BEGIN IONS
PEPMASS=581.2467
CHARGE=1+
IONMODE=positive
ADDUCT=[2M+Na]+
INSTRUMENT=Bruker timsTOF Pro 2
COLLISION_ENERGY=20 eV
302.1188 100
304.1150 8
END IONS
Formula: C15H21NO2S
Fragments: 302.1188 C15H21NNaO2S+
